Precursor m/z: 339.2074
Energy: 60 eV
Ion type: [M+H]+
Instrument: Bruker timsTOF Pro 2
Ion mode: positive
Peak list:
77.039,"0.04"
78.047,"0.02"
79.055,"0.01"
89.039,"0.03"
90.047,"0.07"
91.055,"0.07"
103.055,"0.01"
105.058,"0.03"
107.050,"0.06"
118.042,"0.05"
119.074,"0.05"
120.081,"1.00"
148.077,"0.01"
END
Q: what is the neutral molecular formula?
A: C21H26N2O2
Q: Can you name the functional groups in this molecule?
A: amide, methoxy, tertiary amine, benzene ring, piperidine
Q: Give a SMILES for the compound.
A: CNC(=O)c1ccc(CN2CCC(c3cccc(OC)c3)CC2)cc1
